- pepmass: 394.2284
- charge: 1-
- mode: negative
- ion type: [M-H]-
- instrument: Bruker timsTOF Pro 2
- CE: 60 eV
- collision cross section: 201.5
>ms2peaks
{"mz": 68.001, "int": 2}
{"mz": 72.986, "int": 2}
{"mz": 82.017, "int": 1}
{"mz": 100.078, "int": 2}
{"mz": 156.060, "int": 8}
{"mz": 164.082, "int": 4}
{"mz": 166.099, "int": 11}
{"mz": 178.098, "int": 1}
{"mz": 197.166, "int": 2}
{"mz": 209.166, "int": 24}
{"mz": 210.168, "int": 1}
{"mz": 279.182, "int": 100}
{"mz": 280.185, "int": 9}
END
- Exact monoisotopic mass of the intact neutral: 395.2355
- Top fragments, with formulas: 209.166 C12H21N2O-, 166.099 C8H12N3O-, 156.060 C6H10N3S-
- Which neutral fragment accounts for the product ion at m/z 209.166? C7H11N3OS
- Deduce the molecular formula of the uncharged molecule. C19H33N5O2S
- Any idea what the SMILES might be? O=C(NCC1CCCN(CC(=O)Nc2nnc(C(C)(C)C)s2)C1)C(C)(C)C
